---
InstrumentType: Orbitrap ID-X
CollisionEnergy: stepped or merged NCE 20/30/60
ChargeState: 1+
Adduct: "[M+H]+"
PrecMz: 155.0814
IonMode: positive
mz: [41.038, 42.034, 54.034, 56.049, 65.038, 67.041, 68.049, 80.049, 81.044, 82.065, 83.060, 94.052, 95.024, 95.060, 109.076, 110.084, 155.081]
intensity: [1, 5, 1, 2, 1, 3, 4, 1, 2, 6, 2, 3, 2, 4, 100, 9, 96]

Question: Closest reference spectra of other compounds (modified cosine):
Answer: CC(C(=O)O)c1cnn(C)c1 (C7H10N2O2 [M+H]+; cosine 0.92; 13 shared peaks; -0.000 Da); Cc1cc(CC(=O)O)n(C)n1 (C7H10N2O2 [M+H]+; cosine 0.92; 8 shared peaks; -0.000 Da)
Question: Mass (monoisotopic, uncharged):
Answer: 154.0742
Question: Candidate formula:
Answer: C7H10N2O2
Question: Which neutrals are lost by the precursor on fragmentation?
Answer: CH2O2 (formic acid (or H2O + CO)) to 109.076
Question: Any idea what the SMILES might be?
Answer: CC(C(=O)O)c1ccnn1C
